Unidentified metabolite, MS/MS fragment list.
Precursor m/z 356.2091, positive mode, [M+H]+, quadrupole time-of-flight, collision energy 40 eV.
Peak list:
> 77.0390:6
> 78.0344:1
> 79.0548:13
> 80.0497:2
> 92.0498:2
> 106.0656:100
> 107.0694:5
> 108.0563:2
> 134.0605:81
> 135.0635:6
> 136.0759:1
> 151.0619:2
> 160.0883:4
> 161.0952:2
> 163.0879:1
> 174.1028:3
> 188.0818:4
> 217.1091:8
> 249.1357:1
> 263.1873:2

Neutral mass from [M+H]+: 356.2091 - 1.0073 = 355.2018 Da.
Mass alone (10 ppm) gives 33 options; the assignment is C19H25N5O2, error +2.8 ppm, RDBE 10.
Fragment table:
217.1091 C11H13N4O+, loss of C8H13NO
188.0818 C10H10N3O+, loss of C9H16N2O
160.0883 C9H10N3+, loss of C10H16N2O2
134.0605 C8H8NO+, loss of C11H18N4O
106.0656 C7H8N+, loss of C12H18N4O2
79.0548 C6H7+, loss of C13H19N5O2
77.0390 C6H5+, loss of C13H21N5O2
Our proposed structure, COCc1n[nH]c(C2CN(C(=O)c3cccn3C3CC3)CC2C2CC2)n1, matches the formula C19H25N5O2.
This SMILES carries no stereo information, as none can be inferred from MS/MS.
